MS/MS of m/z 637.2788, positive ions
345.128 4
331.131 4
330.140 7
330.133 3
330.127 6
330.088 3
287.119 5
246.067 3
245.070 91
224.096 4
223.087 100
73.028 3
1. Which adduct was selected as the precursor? [2M+Na]+
2. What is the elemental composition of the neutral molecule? C14H18FN5O2
3. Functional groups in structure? amide, benzene ring, aryl fluoride
4. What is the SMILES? CCOCC(=O)Nc1ccc(-c2nnnn2C(C)C)c(F)c1
5. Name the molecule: 2-ethoxy-N-{3-fluoro-4-[1-(propan-2-yl)-1H-1,2,3,4-tetrazol-5-yl]phenyl}acetamide
6. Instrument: Bruker timsTOF Pro 2
7. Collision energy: 60 eV
8. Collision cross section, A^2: 259.7
